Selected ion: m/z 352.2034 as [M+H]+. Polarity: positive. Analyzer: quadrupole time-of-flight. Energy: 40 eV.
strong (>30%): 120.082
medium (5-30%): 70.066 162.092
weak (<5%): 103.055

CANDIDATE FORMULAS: C21H25N3O2 (+4.1 ppm), C10H25N9O5 (-5.0 ppm), C15H30FN3O3S (-8.7 ppm); 30 CHNOPSFCl formulas within 10 ppm
FORMULA: C21H25N3O2
FRAGMENTS: 162.092 C10H12NO+, 120.082 C8H10N+, 70.066 C4H8N+
DIAGNOSTIC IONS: 120.082 = phenylalanine immonium; 70.066 = pyrrolinium (proline/pyrrolidine immonium)
SMILES: c1ccccc1CC(NC(=O)CC1CCCN1)C(=O)Nc1ccccc1
